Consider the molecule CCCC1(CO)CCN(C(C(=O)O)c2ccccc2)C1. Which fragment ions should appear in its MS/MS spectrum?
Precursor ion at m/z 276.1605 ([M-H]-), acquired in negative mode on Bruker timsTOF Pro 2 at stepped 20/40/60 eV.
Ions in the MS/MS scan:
Tall (30-100%): m/z 232.171 [C15H22NO-]
Medium (5-30%): m/z 232.041; 91.053
Ion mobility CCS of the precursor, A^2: 259.9
